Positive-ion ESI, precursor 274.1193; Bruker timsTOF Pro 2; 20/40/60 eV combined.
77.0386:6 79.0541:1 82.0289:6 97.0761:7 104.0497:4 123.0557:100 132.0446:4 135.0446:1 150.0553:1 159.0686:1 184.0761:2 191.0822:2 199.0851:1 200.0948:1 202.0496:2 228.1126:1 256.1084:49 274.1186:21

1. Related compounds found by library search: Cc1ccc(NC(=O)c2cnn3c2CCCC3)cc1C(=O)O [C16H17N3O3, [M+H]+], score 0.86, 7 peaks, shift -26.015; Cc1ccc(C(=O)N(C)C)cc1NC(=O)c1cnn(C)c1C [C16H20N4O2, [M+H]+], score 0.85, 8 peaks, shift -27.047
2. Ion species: [M+H]+
3. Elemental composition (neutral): C14H15N3O3
4. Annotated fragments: 256.1084 C14H14N3O2+; 123.0557 C6H7N2O+; 97.0761 C5H9N2+
5. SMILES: Cc1ccc(NC(=O)c2cn(C)nc2C)cc1C(=O)O
